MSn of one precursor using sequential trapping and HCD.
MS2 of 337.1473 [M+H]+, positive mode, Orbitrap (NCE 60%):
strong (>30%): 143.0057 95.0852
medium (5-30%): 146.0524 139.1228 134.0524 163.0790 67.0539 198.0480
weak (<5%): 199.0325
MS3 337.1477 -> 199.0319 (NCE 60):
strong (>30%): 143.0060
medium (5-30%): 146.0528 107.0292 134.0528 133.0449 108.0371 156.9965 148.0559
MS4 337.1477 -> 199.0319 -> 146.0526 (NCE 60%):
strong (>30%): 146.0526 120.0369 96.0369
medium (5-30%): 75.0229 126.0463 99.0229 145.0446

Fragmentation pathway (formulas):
C18H23ClFN2O+ -(C8H14N2)-> C10H9ClFO+ -(ClH2O)-> C10H7F+
Molecular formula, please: C18H22ClFN2O
Structural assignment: CC1(C#N)CCC(NC2CCOC2c2ccc(Cl)c(F)c2)CC1
Name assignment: rac-4-{[(2R,3S)-2-(4-chloro-3-fluorophenyl)oxolan-3-yl]amino}-1-methylcyclohexane-1-carbonitrile
